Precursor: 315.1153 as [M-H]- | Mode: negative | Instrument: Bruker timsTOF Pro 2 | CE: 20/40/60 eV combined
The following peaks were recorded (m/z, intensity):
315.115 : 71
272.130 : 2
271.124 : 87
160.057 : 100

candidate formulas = C17H17FN2O3 (+0.8 ppm), C11H22ClFN2O5 (+7.7 ppm), C13H13FN8O (+9.3 ppm); 54 CHNOPSFCl formulas within 10 ppm
formula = C17H17FN2O3
precursor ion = C17H16FN2O3-
smiles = Cc1nc2cc(F)ccc2cc1C(=O)N1CCCC(C(=O)O)C1
